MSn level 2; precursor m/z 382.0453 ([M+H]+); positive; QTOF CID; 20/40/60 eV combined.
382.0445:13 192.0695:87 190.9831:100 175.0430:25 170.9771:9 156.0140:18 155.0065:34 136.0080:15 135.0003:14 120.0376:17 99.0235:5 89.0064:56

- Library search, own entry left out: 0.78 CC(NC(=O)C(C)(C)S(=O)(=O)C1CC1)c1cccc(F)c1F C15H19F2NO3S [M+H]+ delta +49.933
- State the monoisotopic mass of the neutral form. 381.0368
- State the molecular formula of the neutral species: C15H18Cl2FNO3S
- Label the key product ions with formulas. 192.0695 C7H14NO3S+; 190.9831 C8H6Cl2F+; 175.0430 C7H11O3S+; 155.0065 C8H5ClF+; 89.0064 C3H5OS+
- Suggested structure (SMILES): CC(NC(=O)C(C)(C)S(=O)(=O)C1CC1)c1c(Cl)ccc(F)c1Cl
